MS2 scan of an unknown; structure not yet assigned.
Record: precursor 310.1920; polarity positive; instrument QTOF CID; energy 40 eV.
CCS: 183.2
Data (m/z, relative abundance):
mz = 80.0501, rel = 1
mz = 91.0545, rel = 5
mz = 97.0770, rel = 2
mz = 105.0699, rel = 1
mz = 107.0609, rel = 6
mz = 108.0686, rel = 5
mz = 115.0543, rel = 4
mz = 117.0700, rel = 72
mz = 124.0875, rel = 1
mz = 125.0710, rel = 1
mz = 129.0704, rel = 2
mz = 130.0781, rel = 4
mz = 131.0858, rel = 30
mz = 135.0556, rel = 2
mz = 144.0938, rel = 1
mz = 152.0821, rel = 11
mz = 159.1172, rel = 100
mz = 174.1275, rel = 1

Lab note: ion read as [M+H]+, so M = 310.1920 - 1.0073 = 309.1847 Da.
Candidates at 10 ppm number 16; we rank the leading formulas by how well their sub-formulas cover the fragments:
C16H24FN3O2 -1.7 ppm, 99%
C19H23N3O +2.0 ppm, 99%
C16H27N3OS -8.9 ppm, 99%
C12H20FN9 +7.0 ppm, 94%
Parsimony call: C19H23N3O (+2.0 ppm, RDBE 10) beats C16H24FN3O2, which covers the fragments equally but needs more heteroatom kinds.
Fragment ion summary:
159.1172 C12H15+, loss of C7H9N3O
152.0821 C7H10N3O+, loss of C12H14
131.0858 C10H11+, loss of C9H13N3O
130.0781 C10H10+, loss of C9H14N3O
117.0700 C9H9+, loss of C10H15N3O
115.0543 C9H7+, loss of C10H17N3O
108.0686 C6H8N2+, loss of C13H16NO
107.0609 C6H7N2+, loss of C13H17NO
91.0545 C7H7+, loss of C12H17N3O; benzyl/tropylium
Fragment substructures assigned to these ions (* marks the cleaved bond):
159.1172 *C(C)c1ccc2c(c1)CCCC2
152.0821 *NC(=O)C(C)c1cncnc1
131.0858 *c1ccc2c(c1)CCCC2
130.0781 *c1ccc2c(c1)CCCC2
ID: CC(NC(=O)C(C)c1cncnc1)c1ccc2c(c1)CCCC2  FORMULA: C19H23N3O
